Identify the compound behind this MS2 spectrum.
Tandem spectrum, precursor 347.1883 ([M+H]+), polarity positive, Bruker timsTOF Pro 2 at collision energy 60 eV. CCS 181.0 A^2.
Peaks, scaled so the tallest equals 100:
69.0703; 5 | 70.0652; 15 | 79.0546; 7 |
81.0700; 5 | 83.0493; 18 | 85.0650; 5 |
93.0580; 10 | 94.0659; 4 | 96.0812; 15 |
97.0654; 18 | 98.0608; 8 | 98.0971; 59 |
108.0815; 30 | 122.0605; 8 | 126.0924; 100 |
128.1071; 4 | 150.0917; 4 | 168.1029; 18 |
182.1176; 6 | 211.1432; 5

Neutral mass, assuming [M+H]+: 347.1883 - 1.0073 = 346.1810 Da.
45 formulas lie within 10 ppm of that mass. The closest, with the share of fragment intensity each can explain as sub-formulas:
C19H27N2O2P 0.0 ppm, 100%
C18H23FN4O2 +1.5 ppm, 100%
C15H24F2N4O3 -1.8 ppm, 100%
C10H22N10O4 -4.4 ppm, 100%
Candidates C18H23FN4O2 and C10H22N10O4 explain the spectrum equally; C18H23FN4O2 is correct (+1.5 ppm, RDBE 9).
With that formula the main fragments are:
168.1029 C9H14NO2+, loss of C9H10FN3
126.0924 C7H12NO+, loss of C11H12FN3O
98.0971 C6H12N+, loss of C12H12FN3O2
97.0654 C6H9O+, loss of C12H15FN4O
83.0493 C5H7O+, loss of C13H17FN4O
Pieces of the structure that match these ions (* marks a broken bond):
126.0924 *CN1CCC(C(*)O)CC1
98.0971 *CN1CCC(*)CC1
Spectrum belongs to N-cyclopropyl-2-{1-[(4-fluoro-1H-1,3-benzodiazol-2-yl)methyl]piperidin-4-yl}-2-hydroxyacetamide (C18H23FN4O2); structure given as c12cccc(F)c1nc(CN1CCC(C(O)C(=O)NC3CC3)CC1)[nH]2.
Heads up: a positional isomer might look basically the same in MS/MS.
